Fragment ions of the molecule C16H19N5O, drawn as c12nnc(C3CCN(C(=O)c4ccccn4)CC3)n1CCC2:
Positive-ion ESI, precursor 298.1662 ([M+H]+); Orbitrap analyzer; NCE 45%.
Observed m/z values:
strong (>30%): 96.044 110.071 124.039 298.166
medium (5-30%): 78.034 82.065 106.029 176.118 191.129
weak (<5%): 106.065 219.124
